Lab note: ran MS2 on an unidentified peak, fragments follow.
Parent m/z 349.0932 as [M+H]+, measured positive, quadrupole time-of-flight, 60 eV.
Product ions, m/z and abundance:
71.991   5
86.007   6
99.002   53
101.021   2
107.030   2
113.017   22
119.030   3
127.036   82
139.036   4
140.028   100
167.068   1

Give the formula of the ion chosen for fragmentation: C16H15F2N4OS+. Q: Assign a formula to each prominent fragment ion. 139.036 C8H5F2+, 127.036 C7H5F2+, 119.030 C8H4F+, 113.017 C4H5N2S+. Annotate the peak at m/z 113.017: C4H5N2S+. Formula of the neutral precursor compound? C16H14F2N4OS. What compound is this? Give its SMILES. Cc1nsc(NC(=O)NC2(c3c(F)cccc3F)CCC2)c1C#N.
